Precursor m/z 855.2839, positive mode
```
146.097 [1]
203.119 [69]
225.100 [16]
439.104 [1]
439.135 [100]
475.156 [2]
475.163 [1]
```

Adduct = [2M+Na]+
Formula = C21H19F3N4O2
Precursor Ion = C42H38F6N8NaO4+
Smiles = NC(=O)C1(c2ccccc2)CCN(Cc2nc(-c3ccc(C(F)(F)F)cc3)no2)C1
Instrument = Bruker timsTOF Pro 2
Collision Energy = 60 eV
Ccs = 279.7
